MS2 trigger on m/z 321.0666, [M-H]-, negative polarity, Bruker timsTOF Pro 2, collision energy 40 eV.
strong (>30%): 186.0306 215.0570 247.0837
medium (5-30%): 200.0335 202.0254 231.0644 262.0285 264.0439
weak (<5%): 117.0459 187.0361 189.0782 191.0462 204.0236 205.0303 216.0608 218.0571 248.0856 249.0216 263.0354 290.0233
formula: C13H14N4O4S
smiles: CNC(=O)CSc1nc2nc(C)cc(C(=O)OC)c2c(=O)[nH]1
name: methyl 7-methyl-2-{[(methylcarbamoyl)methyl]sulfanyl}-4-oxo-3H,4H-pyrido[2,3-d]pyrimidine-5-carboxylate
